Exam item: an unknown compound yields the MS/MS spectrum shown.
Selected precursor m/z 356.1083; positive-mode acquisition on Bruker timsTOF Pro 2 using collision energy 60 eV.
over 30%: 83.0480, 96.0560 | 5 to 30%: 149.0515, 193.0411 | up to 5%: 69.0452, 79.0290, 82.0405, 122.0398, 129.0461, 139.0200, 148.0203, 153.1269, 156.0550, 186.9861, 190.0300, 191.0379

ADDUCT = [M+H]+
FORMULA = C15H18FN3O4S
SMILES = CC(C)CCn1ccc(NS(=O)(=O)c2ccc(C(=O)O)c(F)c2)n1
